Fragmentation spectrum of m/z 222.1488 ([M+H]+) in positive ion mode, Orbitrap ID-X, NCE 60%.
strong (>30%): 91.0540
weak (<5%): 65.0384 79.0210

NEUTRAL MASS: 221.1416
FORMULA: C13H19NO2
FRAGMENTS: 91.0540 C7H7+, 65.0384 C5H5+
RDBE: 5
GROUPS: amide, benzene ring
NAME: RIPA-56
SMILES: CCC(C)(C)C(=O)N(O)Cc1ccccc1
